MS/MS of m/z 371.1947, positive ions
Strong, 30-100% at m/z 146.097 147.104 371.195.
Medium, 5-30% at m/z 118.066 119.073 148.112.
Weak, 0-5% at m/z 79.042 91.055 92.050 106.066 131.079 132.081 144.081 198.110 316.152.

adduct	[M+H]+
candidate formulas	C19H25F3N2O2 (+1.7 ppm), C18H36Cl2OS (+2.8 ppm), C25H23FN2 (+7.8 ppm), C22H22N6 (-8.6 ppm); 64 CHNOPSFCl formulas within 10 ppm
formula	C19H25F3N2O2
precursor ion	C19H26F3N2O2+
fragments	148.112 C10H14N+, 147.104 C10H13N+, 146.097 C10H12N+, 119.073 C8H9N+, 118.066 C8H8N+
groups	amide; alcohol; pyridine; piperidine; trifluoromethyl
name	1,1,1-trifluoro-2-{1-[1-(pyridin-3-yl)cyclopentanecarbonyl]piperidin-4-yl}propan-2-ol
smiles	N1(C(=O)C2(c3cccnc3)CCCC2)CCC(C(C)(O)C(F)(F)F)CC1
instrument	Bruker timsTOF Pro 2
collision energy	20/40/60 eV combined
ccs	183.1
